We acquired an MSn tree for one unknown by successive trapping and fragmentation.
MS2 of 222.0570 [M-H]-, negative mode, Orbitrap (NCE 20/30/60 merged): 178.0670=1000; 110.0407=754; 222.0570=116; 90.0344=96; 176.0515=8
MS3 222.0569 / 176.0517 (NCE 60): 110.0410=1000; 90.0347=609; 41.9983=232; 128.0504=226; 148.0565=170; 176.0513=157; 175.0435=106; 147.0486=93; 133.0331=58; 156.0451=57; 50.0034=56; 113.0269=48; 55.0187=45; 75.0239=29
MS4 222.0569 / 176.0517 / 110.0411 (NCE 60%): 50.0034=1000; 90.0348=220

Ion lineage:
C11H9FNO3-, minus CH2O2 gives C10H7FNO-, minus C4H2O gives C6H5FN-
1. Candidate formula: C11H10FNO3
2. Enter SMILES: c1ccc(NC(=O)C2(C(=O)O)CC2)cc1F
